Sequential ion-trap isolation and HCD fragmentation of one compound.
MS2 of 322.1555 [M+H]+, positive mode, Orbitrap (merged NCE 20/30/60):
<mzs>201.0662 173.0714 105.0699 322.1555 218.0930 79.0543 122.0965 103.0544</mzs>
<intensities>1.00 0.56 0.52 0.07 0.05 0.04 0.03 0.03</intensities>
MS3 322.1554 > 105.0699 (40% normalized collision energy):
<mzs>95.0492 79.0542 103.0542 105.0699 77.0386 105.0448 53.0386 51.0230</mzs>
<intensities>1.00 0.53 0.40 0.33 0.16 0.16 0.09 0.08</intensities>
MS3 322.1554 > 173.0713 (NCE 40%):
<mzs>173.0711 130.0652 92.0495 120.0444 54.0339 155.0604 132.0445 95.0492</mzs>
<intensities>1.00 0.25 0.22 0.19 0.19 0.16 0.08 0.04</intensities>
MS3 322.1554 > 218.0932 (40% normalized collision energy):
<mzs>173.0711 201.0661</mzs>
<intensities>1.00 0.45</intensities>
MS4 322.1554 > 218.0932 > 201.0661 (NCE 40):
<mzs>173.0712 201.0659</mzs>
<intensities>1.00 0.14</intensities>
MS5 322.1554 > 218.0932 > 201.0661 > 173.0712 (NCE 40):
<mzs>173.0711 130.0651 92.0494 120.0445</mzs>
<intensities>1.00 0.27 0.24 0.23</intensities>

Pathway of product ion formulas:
C19H20N3O2+ -(C11H11N3O2)-> C8H9+
C19H20N3O2+ -(C9H11NO)-> C10H9N2O+
C19H20N3O2+ -(C8H8)-> C11H12N3O2+ -(H3N)-> C11H9N2O2+ -(CO)-> C10H9N2O+
State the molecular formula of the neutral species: C19H19N3O2. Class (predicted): Diazanaphthalenes / Benzodiazines. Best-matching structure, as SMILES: C(Cc1nc2ccccc2c(=O)[nH]1)C(=O)NC(C)c1ccccc1.
